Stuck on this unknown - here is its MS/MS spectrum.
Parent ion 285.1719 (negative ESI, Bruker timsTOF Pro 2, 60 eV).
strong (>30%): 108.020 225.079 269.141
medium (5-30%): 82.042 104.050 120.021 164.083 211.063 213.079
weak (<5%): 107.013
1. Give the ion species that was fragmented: [M-H]-
2. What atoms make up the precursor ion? C16H21N4O-
3. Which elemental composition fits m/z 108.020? C4H2N3O-
4. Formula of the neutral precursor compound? C16H22N4O
5. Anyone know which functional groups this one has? amide; aniline nitrogen; benzene ring; pyrazole
6. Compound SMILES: CC(C)Cn1nccc1NC(=O)c1cccc(N(C)C)c1
